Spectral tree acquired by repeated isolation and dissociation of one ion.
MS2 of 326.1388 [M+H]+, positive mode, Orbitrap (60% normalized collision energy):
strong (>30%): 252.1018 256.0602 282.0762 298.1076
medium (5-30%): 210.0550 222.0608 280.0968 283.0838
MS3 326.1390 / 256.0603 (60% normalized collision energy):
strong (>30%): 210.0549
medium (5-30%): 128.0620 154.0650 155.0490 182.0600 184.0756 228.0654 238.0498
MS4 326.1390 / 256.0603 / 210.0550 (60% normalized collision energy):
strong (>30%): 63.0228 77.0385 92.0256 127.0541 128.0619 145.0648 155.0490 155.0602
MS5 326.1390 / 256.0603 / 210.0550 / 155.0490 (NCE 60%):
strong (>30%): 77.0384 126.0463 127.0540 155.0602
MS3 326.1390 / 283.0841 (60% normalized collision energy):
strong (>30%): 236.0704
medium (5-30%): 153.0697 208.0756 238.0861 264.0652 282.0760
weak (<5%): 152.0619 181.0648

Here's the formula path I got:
C19H20NO4+, minus C5H10 gives C14H10NO4+, minus CH2O2 gives C13H8NO2+, minus C2HNO gives C11H7O+
C19H20NO4+, minus C3H7 gives C16H13NO4+
formula	C19H19NO4
smiles	CCOC(=O)c1cc2c(=O)c3cc(C(C)C)ccc3oc2nc1C
